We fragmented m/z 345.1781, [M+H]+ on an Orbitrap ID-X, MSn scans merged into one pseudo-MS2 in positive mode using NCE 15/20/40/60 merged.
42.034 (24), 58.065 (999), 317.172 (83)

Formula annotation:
C15H20N8O2
